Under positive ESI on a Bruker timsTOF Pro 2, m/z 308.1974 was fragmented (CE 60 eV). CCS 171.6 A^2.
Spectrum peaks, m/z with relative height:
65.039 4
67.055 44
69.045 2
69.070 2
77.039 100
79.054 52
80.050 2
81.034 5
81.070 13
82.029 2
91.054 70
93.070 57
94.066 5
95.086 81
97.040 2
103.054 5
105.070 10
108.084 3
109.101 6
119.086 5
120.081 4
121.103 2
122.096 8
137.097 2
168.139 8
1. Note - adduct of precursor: [M+H]+
2. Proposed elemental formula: C16H25N3O3
3. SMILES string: C1(OCc2nc(C)no2)CN(C2CCCC23CCOCC3)C1
4. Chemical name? 3-methyl-5-{[(1-{8-oxaspiro[4.5]decan-1-yl}azetidin-3-yl)oxy]methyl}-1,2,4-oxadiazole
